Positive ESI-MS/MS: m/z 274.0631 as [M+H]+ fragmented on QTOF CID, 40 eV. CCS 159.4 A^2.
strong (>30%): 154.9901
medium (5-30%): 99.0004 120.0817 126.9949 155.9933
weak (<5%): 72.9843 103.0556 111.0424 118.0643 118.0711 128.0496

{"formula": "C15H12ClNO2", "groups": "amide; phenol; benzene ring; aryl chloride", "smiles": "Clc1cc(C(=O)N2CCc3ccccc32)ccc1O", "name": "2-chloro-4-(2,3-dihydro-1H-indole-1-carbonyl)phenol"}
